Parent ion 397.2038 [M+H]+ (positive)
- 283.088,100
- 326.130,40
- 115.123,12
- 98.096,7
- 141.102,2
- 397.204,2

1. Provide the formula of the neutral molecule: C22H25FN4O2
2. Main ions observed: 326.130 C18H17FN3O2+; 283.088 C16H12FN2O2+; 115.123 C6H15N2+; 98.096 C6H12N+
3. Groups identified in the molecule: amide; lactam; tertiary amine; benzene ring; pyrrolidine; aryl fluoride
4. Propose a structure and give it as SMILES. C1(=Cc2[nH]c(C)c(C(=O)NCCN3CCCC3)c2C)C(=O)Nc2ccc(F)cc21
5. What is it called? Toceranib
6. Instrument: Orbitrap ID-X
7. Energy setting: NCE 30
